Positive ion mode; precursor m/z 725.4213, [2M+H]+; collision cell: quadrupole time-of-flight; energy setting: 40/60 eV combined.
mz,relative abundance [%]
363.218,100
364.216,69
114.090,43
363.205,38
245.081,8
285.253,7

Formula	C17H26N6O3
Smiles	Cc1cc(NC(=O)NC(c2nc(C(C)C)no2)C2CCOCC2)nn1C
